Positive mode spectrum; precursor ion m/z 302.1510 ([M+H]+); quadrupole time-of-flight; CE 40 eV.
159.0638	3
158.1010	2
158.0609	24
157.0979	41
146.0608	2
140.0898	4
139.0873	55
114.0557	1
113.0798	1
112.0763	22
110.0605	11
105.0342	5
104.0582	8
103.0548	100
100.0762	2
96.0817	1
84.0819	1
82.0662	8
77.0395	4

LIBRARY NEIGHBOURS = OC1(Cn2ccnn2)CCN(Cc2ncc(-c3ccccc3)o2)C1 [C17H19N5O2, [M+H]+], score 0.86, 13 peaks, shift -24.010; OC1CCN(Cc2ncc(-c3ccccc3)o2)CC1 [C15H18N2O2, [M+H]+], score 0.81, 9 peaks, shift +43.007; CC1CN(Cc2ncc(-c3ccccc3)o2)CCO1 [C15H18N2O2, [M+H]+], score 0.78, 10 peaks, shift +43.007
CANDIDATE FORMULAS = C15H24ClNO3 (-2.5 ppm), C16H19N3O3 (+3.6 ppm), C16H22ClF2N (+9.4 ppm); 30 CHNOPSFCl formulas within 10 ppm
FORMULA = C16H19N3O3
RDBE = 9
SMILES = NC(=O)C1(O)CCCN(Cc2ncc(-c3ccccc3)o2)C1
